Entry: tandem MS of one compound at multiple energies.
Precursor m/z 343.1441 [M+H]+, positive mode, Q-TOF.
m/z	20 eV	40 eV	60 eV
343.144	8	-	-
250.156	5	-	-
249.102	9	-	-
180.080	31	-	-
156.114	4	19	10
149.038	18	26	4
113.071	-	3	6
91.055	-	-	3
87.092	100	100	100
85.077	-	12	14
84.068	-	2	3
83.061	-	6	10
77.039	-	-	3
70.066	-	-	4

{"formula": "C14H22N4O4S", "smiles": "CNS(=O)(=O)N1CCN(C(=O)NCCOc2ccccc2)CC1", "name": "4-(methylsulfamoyl)-N-(2-phenoxyethyl)piperazine-1-carboxamide"}
